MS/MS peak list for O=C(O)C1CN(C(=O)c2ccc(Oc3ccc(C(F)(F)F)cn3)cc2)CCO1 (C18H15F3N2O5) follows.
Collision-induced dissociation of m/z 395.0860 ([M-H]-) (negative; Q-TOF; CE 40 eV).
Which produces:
+++ [over 30%] at m/z 162.0172 [C6H3F3NO-], 177.0278, 238.0471.
++ [5 to 30%] at m/z 149.0752, 282.0363.
+ [up to 5%] at m/z 57.0245, 176.0076, 348.0623.
Ion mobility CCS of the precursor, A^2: 193.3
